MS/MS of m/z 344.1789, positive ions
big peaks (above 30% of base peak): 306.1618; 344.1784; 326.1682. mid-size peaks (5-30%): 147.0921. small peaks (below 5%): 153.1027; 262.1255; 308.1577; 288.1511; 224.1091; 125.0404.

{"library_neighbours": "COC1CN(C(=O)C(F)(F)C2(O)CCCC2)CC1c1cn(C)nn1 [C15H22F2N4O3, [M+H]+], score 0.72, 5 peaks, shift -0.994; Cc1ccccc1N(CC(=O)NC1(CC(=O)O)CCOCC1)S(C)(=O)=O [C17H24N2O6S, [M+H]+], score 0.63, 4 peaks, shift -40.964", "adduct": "[M+H]+", "neutral_mass": "343.1707", "formula": "C16H23F2N3O3", "fragments": "326.1682 C16H22F2N3O2+, 262.1255 C12H18F2NO3+, 153.1027 C8H13N2O+, 147.0921 C9H11N2+", "groups": "amide; alcohol; pyrrolidine; pyrazole", "smiles": "Cn1cc(C2CN(C(=O)C(F)(F)C3(O)CCCC3)CC2CO)cn1", "instrument": "Bruker timsTOF Pro 2", "collision_energy": "20 eV", "ccs": "179.5"}
